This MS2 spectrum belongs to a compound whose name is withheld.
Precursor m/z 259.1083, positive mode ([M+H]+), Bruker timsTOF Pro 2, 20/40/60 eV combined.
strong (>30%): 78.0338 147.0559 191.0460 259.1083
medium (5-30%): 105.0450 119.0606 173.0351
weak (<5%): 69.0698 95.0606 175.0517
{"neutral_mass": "258.1004", "precursor_ion": "C14H15N2O3+", "fragments": "191.0460 C9H7N2O3+, 173.0351 C9H5N2O2+, 147.0559 C8H7N2O+, 119.0606 C7H7N2+", "neutral_losses": "C5H8 (isoprene (C5H8)) to 191.0460", "formula": "C14H14N2O3", "rdbe": "9", "groups": "ester, pyridine, pyrimidine", "smiles": "C=C(C)CCOC(=O)c1cnc2ccccn2c1=O", "name": "3-methylbut-3-en-1-yl 4-oxo-4H-pyrido[1,2-a]pyrimidine-3-carboxylate"}
